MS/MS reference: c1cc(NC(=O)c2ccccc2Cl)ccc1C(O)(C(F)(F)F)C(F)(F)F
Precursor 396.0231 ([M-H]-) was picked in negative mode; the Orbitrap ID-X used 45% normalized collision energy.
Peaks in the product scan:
<mass>68.9953 214.0108 284.0138 326.0193</mass>
<I>1.00 0.43 1.00 0.32</I>
